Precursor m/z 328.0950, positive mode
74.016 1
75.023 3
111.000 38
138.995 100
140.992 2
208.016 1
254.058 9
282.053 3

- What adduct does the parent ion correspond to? [M+H]+
- Formulas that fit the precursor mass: C14H10FN7O2 (-0.8 ppm), C15H18ClNO5 (+1.1 ppm), C11H11F2N7O3 (-4.3 ppm), C11H14ClN7O3 (+9.4 ppm), C9H16F2N5O4P (-9.4 ppm); 69 CHNOPSFCl formulas within 10 ppm
- What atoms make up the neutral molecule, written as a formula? C15H18ClNO5
- Tentative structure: CCOC(=O)C(C)(NC(=O)c1ccc(Cl)cc1)C(=O)OCC
- Which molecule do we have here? 1,3-diethyl 2-[(4-chlorophenyl)formamido]-2-methylpropanedioate
- Instrument: Bruker timsTOF Pro 2
- Collision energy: stepped 20/40/60 eV
- CCS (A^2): 173.5
